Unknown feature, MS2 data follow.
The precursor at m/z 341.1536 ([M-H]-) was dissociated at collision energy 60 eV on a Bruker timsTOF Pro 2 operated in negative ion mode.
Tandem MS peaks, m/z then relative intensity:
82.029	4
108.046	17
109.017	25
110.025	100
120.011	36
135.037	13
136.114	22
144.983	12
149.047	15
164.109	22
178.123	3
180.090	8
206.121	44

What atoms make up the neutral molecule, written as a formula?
C16H26N2O4S
Inferred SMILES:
CC1CCCCC1NC(=O)c1ccc(S(=O)(=O)NC(C)(C)C)o1
